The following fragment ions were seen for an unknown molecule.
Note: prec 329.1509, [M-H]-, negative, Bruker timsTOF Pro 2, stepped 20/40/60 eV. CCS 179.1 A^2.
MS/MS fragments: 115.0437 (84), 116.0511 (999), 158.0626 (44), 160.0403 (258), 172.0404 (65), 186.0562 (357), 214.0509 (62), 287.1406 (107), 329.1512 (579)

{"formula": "C18H22N2O4", "smiles": "CC1CN(C(=O)C(C)OC(=O)c2cc3ccccc3[nH]2)CC(C)O1", "name": "1-(2,6-dimethylmorpholin-4-yl)-1-oxopropan-2-yl 1H-indole-2-carboxylate"}
